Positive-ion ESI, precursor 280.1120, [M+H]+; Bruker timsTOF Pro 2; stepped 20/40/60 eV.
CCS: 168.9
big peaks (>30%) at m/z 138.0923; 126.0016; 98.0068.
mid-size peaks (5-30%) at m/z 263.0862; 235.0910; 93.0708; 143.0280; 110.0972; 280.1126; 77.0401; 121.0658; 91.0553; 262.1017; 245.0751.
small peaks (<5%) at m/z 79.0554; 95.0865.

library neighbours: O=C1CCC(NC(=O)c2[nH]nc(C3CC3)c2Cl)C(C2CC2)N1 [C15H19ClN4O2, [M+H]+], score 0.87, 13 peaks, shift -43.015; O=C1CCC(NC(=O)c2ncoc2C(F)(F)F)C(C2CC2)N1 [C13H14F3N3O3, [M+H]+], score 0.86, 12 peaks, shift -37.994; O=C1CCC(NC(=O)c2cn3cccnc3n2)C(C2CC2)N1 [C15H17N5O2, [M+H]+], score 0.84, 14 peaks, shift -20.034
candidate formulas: C21H13N (-0.3 ppm), C13H17N3O2S (+2.1 ppm), C8H12F3N7O (-2.9 ppm), C12H19ClFNO3 (+3.5 ppm), C12H22ClNO2S (-4.5 ppm); 23 CHNOPSFCl formulas within 10 ppm
formula: C13H17N3O2S
groups: amide, lactam
smiles: Cc1cc(C(=O)NC2CCC(=O)NC2C2CC2)ns1
